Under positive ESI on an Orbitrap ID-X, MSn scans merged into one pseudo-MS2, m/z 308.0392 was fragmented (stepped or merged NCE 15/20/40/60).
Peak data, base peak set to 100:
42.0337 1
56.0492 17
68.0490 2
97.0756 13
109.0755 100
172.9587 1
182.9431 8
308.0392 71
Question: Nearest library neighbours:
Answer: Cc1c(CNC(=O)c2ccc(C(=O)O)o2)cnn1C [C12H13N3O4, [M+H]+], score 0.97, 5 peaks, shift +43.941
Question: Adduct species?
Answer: [M+H]+
Question: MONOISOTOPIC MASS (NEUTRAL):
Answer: 307.0320
Question: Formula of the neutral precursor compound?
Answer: C13H14BrN3O
Question: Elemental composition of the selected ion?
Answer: C13H15BrN3O+
Question: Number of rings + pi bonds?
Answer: 8
Question: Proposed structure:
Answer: Cc1c(CNC(=O)c2cccc(Br)c2)cnn1C
Question: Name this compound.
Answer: 3-bromo-N-[(1,5-dimethyl-1H-pyrazol-4-yl)methyl]benzamide
